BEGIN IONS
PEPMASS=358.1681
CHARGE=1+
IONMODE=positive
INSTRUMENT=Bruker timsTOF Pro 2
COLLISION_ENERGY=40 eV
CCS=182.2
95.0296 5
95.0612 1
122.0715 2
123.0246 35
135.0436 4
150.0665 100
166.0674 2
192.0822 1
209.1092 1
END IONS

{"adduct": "[M+H]+", "formula": "C18H20FN5O2", "groups": "amide, urea, benzene ring, piperazine, pyrimidine, aryl fluoride", "smiles": "CCc1ncc(NC(=O)N2CCN(C(=O)c3cccc(F)c3)CC2)cn1", "name": "N-(2-ethylpyrimidin-5-yl)-4-(3-fluorobenzoyl)piperazine-1-carboxamide"}
